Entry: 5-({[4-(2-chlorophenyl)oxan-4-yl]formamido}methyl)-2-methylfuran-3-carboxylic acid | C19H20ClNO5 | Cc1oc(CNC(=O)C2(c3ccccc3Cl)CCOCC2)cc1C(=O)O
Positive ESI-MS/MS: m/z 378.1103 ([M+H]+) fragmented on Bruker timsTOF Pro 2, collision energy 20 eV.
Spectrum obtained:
121.029(35)
125.016(39)
139.040(999)
151.032(30)
177.047(40)
195.058(851)
223.053(26)
240.079(77)
378.111(101)
CCS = 182.5
